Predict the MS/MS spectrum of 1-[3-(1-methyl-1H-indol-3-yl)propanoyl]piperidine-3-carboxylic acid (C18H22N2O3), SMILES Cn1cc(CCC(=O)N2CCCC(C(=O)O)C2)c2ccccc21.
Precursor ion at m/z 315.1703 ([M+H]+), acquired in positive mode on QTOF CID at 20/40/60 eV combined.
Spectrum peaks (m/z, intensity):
m/z 144.082 ... 100 = C10H10N+, 130.087 ... 20 = C6H12NO2+, 315.171 ... 17 = C18H23N2O3+, 143.074 ... 5 = C10H9N+, 84.081 ... 5 = C5H10N+, 112.077 ... 4 = C6H10NO+, 128.050 ... 3 = C9H6N+, 103.055 ... 3, 77.039 ... 2 = C6H5+
